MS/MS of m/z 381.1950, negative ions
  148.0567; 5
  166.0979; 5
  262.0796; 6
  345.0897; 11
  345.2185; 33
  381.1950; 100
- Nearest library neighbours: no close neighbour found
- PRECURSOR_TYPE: [M+Cl]-
- From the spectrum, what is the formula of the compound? C20H30N2O3
- What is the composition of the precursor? C20H30ClN2O3-
- Determine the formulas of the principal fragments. 345.2185 C20H29N2O3-
- What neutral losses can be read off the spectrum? ClH (hydrogen chloride) to 345.2185
- Putative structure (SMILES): O=C(NC1COCC1NC(=O)C1CCC=CCC1)C1CCC=CCC1
- MS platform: Orbitrap ID-X
- CE: NCE 20
